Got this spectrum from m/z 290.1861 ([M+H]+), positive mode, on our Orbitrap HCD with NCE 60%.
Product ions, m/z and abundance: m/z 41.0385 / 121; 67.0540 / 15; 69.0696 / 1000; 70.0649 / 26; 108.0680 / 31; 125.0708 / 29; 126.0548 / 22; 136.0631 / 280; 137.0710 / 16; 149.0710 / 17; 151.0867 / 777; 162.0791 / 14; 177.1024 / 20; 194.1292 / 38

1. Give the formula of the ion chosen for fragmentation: C16H24N3O2+
2. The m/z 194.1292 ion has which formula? C10H16N3O+
3. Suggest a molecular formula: C16H23N3O2
4. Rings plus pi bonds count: 7
5. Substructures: amide, methoxy, pyridine, piperazine
6. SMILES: COc1ccc(N2CCN(C(=O)C3CCCC3)CC2)nc1
